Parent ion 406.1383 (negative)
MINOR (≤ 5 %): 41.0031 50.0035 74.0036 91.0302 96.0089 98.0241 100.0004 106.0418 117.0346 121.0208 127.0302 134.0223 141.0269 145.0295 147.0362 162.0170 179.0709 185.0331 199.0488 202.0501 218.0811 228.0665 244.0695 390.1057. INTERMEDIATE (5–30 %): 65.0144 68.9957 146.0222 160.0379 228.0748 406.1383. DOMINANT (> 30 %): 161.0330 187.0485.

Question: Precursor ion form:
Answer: [M-H]-
Question: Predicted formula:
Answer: C20H20F3N3O3
Question: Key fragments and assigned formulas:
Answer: 228.0748 C10H9F3N3-, 228.0665 C13H10NO3-, 187.0485 C8H6F3N2-, 161.0330 C6H4F3N2-, 160.0379 C7H5F3N-, 146.0222 C6H3F3N-, 68.9957 CF3-, 50.0035 C3N-
Question: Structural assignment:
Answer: C1C(=O)N(c2ccnc(C(F)(F)F)c2)CCN1C(=O)CCc1ccc(OC)cc1
Question: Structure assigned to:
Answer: 4-[3-(4-Methoxyphenyl)propanoyl]-1-[2-(trifluoromethyl)pyridin-4-yl]piperazin-2-one
Question: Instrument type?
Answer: Orbitrap ID-X, MSn scans merged into one pseudo-MS2
Question: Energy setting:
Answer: NCE 20/40/45/60 merged
